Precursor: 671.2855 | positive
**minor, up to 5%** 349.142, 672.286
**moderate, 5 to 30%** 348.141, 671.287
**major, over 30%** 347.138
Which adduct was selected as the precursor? [2M+Na]+. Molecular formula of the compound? C19H20N2O3. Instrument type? Bruker timsTOF Pro 2. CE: 20 eV. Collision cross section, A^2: 254.2.
